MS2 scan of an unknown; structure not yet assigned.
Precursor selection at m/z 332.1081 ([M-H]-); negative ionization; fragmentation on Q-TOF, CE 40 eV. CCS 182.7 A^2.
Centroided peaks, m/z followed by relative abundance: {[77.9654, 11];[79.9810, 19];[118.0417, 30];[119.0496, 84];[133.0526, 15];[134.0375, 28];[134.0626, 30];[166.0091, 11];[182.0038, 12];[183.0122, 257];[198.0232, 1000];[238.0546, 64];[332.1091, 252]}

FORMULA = C16H19N3O3S
SMILES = Cc1cn2c(n1)CCC(NS(=O)(=O)c1ccc3c(c1)CCO3)C2
